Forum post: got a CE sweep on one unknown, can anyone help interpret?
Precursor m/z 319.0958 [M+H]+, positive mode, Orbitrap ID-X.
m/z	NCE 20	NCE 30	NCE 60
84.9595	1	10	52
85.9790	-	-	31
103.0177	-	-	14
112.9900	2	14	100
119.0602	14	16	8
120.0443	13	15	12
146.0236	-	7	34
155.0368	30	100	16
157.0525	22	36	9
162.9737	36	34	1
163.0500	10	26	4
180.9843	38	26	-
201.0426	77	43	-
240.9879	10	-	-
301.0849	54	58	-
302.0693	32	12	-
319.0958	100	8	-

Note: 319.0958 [C15H16ClN4O2+] is the top peak at low CE, replaced by 112.9900 [C4H2ClN2+] once the energy is high.
1. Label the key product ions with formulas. 302.0693 C15H13ClN3O2+, 301.0849 C15H14ClN4O+, 163.0500 C8H7N2O2+, 157.0525 C7H10ClN2+, 155.0368 C7H8ClN2+, 146.0236 C8H4NO2+, 120.0443 C7H6NO+, 119.0602 C7H7N2+
2. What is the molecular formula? C15H15ClN4O2
3. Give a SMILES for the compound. C(N)(=O)c1ccc(NC(=O)c2nc(C(C)C)ncc2Cl)cc1
4. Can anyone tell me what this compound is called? N-(4-carbamoylphenyl)-5-chloro-2-(propan-2-yl)pyrimidine-4-carboxamide
